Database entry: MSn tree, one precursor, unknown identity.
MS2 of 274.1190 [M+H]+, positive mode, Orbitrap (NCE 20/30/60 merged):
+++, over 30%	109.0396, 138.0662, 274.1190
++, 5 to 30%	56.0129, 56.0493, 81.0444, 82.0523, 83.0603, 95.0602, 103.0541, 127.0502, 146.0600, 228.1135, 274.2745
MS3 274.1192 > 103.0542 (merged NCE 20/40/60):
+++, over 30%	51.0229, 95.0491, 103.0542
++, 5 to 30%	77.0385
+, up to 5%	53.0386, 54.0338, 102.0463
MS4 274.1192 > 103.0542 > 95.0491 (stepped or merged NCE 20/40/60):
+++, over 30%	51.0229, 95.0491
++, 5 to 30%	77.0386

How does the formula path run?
C14H16N3O3+ -(C6H9N3O3)-> C8H7+
{"formula": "C14H15N3O3", "smiles": "Cn1nccc1C(=O)NCC(C(=O)O)c1ccccc1"}
